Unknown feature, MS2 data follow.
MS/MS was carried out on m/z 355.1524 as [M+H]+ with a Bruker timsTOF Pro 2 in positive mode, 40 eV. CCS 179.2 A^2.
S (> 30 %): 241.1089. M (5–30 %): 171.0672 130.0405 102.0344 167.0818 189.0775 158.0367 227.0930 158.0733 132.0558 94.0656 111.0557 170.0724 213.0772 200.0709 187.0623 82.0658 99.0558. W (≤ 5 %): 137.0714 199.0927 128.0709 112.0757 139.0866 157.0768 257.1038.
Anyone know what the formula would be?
C17H18N6O3
Proposed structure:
CN(C(=O)c1nnc2ccccc2n1)C1COCC1Oc1cnn(C)c1
